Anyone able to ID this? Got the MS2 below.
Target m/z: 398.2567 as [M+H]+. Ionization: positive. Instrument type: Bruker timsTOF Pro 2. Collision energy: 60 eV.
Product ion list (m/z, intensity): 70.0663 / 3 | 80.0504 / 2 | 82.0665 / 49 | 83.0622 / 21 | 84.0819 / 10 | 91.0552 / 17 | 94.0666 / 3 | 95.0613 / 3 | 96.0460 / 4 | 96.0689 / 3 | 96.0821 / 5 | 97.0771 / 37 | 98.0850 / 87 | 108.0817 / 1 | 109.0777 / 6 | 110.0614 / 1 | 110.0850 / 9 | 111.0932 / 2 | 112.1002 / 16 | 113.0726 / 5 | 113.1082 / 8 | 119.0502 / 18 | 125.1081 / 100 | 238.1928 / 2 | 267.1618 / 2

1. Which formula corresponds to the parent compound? C22H31N5O2
2. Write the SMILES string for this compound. Cc1ccccc1-c1nc(CN2CCN(C(C)C(=O)NC3CCCC3)CC2)no1
